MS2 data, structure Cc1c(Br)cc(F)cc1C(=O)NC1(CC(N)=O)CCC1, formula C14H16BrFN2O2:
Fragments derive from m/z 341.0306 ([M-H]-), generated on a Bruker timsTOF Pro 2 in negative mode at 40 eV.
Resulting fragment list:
**dominant** 269.9943 [C11H10BrFNO-] 78.9191 [Br-]
**intermediate** 281.9951 [C12H10BrFNO-] 229.9618 [C8H6BrFNO-] 186.9568 [C7H5BrF-]
**minor** 228.9667 153.0677 [C7H9N2O2-] 125.0361 [C5H5N2O2-]
